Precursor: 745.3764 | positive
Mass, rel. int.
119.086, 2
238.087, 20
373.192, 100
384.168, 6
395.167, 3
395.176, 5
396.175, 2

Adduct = [2M+H]+
Formula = C24H24N2O2
Precursor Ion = C48H49N4O4+
Fragments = 373.192 C24H25N2O2+; 238.087 C15H12NO2+
Smiles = Cc1ccccc1CCNC(=O)c1cccc(C(=O)N(C)c2ccccc2)c1
Instrument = Bruker timsTOF Pro 2
Collision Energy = 40 eV
Ccs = 271.9
